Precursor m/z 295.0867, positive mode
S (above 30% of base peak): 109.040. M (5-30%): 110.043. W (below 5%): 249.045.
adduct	[M+H]+
formula	C12H14N4O3S
fragments	249.045 C10H9N4O2S+, 109.040 C5H5N2O+
neutral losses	C2H6O (ethanol) to 249.045
name	ethyl 4-methyl-2-(1-methyl-1H-pyrazole-3-amido)-1,3-thiazole-5-carboxylate
smiles	CCOC(=O)c1sc(NC(=O)c2ccn(C)n2)nc1C
instrument	Bruker timsTOF Pro 2
collision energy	40 eV
ccs	166.4
